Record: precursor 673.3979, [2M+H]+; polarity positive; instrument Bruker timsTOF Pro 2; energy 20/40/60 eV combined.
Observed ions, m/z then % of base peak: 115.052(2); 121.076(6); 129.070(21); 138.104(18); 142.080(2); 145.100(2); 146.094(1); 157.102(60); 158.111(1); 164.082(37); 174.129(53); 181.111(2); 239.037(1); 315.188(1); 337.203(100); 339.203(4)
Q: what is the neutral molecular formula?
C20H24N4O
Proposed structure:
O=C(NCC1CC12CCc1ccccc12)NC1CCc2[nH]ncc2C1
